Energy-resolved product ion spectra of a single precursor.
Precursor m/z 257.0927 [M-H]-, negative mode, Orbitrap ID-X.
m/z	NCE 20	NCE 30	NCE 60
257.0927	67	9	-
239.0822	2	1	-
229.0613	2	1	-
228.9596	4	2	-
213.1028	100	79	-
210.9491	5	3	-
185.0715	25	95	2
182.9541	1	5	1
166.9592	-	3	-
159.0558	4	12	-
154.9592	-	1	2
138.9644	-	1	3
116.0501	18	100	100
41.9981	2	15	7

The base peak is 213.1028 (C13H13N2O-) when the collision energy is low and 116.0501 (C8H6N-) when it is high.
1. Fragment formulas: 213.1028 C13H13N2O-, 185.0715 C11H9N2O-, 159.0558 C9H7N2O-, 116.0501 C8H6N-, 41.9981 CNO-
2. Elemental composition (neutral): C14H14N2O3
3. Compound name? 1-(1H-indole-2-amido)cyclobutane-1-carboxylic acid
4. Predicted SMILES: O=C(NC1(C(=O)O)CCC1)c1cc2ccccc2[nH]1
